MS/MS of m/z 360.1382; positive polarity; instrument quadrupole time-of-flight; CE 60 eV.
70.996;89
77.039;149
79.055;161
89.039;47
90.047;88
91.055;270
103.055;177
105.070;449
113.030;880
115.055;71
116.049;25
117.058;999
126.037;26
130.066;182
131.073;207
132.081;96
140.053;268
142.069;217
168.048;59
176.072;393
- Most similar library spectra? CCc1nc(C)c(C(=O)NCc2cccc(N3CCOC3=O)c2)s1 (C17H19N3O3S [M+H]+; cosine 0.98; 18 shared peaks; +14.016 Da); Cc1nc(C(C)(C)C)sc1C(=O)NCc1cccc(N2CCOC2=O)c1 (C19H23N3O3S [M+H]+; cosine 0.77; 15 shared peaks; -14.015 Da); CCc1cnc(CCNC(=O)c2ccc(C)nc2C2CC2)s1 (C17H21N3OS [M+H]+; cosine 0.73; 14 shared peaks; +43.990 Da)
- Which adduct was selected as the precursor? [M+H]+
- Formulas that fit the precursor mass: C18H21N3O3S (+1.6 ppm), C20H19F2NO3 (-6.6 ppm), C13H19F2N7OS (-8.5 ppm); 80 CHNOPSFCl formulas within 10 ppm
- Which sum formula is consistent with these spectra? C18H21N3O3S
- Key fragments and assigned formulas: 176.072 C10H10NO2+, 140.053 C7H10NS+, 117.058 C8H7N+, 113.030 C5H7NS+, 91.055 C7H7+
- Structure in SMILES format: CCCc1nc(C)c(C(=O)NCc2cccc(N3CCOC3=O)c2)s1
- Compound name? 4-methyl-N-{[3-(2-oxo-1,3-oxazolidin-3-yl)phenyl]methyl}-2-propyl-1,3-thiazole-5-carboxamide
